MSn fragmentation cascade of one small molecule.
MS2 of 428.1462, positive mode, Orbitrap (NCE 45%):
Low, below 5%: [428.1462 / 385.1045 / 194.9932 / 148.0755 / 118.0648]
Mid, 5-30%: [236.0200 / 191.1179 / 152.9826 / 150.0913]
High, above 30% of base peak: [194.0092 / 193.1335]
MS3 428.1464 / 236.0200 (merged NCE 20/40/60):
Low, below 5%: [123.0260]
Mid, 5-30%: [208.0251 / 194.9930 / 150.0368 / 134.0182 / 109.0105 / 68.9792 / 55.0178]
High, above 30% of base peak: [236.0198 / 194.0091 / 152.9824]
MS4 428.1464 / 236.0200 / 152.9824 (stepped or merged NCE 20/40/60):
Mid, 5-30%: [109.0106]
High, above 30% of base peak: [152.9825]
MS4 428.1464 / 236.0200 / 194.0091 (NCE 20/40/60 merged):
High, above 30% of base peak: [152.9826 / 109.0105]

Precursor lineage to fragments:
C22H26N3O2S2+, minus C11H16N2O gives C11H10NOS2+, minus C2H2O gives C9H8NS2+
ADDUCT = [M+H]+
FORMULA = C22H25N3O2S2
SMILES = COc1ccccc1N1CCN(C(=O)CCc2sc(C)nc2-c2cccs2)CC1
